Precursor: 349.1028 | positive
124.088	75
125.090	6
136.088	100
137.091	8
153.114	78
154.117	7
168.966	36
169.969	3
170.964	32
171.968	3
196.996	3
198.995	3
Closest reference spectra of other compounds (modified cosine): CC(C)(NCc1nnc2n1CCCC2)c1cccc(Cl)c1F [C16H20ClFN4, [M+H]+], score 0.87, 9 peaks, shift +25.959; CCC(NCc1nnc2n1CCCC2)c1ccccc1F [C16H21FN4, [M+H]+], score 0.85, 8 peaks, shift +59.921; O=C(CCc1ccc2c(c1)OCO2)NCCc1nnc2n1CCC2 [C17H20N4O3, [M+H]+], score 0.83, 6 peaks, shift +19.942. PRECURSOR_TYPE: [M+H]+. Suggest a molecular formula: C16H21BrN4. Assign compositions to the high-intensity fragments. 153.114 C7H13N4+, 136.088 C7H10N3+, 124.088 C6H10N3+. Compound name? [2-(2-bromophenyl)propan-2-yl]({5H,6H,7H,8H-[1,2,4]triazolo[4,3-a]pyridin-3-yl}methyl)amine. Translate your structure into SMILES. n12c(nnc1CNC(C)(C)c1ccccc1Br)CCCC2. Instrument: Bruker timsTOF Pro 2. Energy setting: 40 eV. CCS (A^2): 173.1.
